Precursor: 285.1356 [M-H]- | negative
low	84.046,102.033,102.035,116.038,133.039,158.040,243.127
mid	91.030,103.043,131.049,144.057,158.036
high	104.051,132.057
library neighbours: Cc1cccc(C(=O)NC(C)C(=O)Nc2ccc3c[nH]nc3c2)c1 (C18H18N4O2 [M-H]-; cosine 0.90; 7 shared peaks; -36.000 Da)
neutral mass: 286.1430
formula: C15H18N4O2
smiles: CC(=O)N1CCCC(C(=O)Nc2ccc3c[nH]nc3c2)C1
instrument: Bruker timsTOF Pro 2
collision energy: 60 eV
ccs: 173.0
